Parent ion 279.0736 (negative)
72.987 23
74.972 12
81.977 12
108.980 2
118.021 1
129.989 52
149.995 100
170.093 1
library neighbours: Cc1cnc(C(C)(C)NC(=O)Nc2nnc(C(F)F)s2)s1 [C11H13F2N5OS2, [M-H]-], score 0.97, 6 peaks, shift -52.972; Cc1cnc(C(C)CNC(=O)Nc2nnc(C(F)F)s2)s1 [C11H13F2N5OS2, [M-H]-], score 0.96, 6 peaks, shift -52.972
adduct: [M-H]-
neutral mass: 280.0806
candidate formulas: C9H14F2N4O2S (+1.2 ppm), C12H16N4S2 (-2.7 ppm), C14H17ClN2S (+2.8 ppm), C10H16O9 (+5.2 ppm), C10H17ClN2O5 (-6.2 ppm); 35 CHNOPSFCl formulas within 10 ppm
formula: C9H14F2N4O2S
smiles: CC(C)C(O)CNC(=O)Nc1nnc(C(F)F)s1
instrument: Bruker timsTOF Pro 2
collision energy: 40 eV
ccs: 160.6
